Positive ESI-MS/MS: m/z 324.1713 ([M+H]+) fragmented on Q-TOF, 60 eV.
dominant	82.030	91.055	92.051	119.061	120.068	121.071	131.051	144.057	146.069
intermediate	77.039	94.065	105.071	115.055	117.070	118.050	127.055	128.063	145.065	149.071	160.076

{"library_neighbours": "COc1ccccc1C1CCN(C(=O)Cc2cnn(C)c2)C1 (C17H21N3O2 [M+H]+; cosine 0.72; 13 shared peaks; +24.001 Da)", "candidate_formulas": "C13H27Cl2N5 (-1.0 ppm), C19H21N3O2 (+2.0 ppm), C12H26FN5S2 (+8.2 ppm), C12H26N3O5P (+9.3 ppm); 28 CHNOPSFCl formulas within 10 ppm", "formula": "C19H21N3O2", "fragments": "145.065 C10H9O+, 144.057 C8H6N3+, 131.051 C9H7O+, 120.068 C7H8N2+, 119.061 C7H7N2+, 115.055 C9H7+, 91.055 C7H7+, 82.030 C4H4NO+", "diagnostic_ions": "91.055 = benzyl/tropylium", "groups": "amide; methoxy; benzene ring; pyrrolidine; pyrimidine", "smiles": "COc1ccccc1C1CCN(C(=O)c2cnc(C3CC3)nc2)C1", "name": "2-cyclopropyl-5-[3-(2-methoxyphenyl)pyrrolidine-1-carbonyl]pyrimidine"}
